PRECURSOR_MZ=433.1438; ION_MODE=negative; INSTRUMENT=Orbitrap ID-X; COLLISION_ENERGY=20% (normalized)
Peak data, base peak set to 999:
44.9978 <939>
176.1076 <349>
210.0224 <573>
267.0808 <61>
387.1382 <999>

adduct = [M+HCOO]-
neutral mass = 388.1457
candidate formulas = C20H24N2O4S (-0.2 ppm), C14H23F3N2O7 (-0.4 ppm), C19H29ClO4S (-4.9 ppm); 66 CHNOPSFCl formulas within 5 ppm
formula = C20H24N2O4S
fragments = 387.1382 C20H23N2O4S-, 267.0808 C12H15N2O3S-, 210.0224 C9H8NO3S-, 176.1076 C11H14NO-
smiles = O=C(NCc1ccc(S(C)(=O)=O)cc1)N1CC(C)OC(c2ccccc2)C1
